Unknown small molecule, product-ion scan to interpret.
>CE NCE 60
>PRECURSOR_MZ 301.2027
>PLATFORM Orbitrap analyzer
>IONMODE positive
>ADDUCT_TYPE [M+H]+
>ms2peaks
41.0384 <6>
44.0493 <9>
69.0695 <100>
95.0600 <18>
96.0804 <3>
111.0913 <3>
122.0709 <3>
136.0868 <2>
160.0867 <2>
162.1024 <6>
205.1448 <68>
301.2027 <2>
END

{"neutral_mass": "300.1950", "precursor_ion": "C17H25N4O+", "fragments": "205.1448 C11H17N4+; 162.1024 C9H12N3+; 95.0600 C5H7N2+; 69.0695 C5H9+; 44.0493 C2H6N+; 41.0384 C3H5+", "formula": "C17H24N4O", "rdbe": "8", "groups": "amide; pyrrolidine; pyrimidine", "smiles": "Cc1cc(N2CC3CN(C(=O)C4CCCC4)CC3C2)ncn1"}
